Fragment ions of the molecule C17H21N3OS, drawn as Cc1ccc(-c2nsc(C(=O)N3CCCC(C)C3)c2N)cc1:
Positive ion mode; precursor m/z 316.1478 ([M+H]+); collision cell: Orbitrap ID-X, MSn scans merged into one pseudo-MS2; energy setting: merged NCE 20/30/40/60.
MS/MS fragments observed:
> 30 %:
71.9902; 100.1119; 217.0432; 316.1482
5–30 %:
44.9794; 55.0542; 68.0130; 117.0572; 118.0650; 145.0760; 150.0372
≤ 5 %:
65.0385; 83.0854; 91.0541; 93.0698; 103.0541
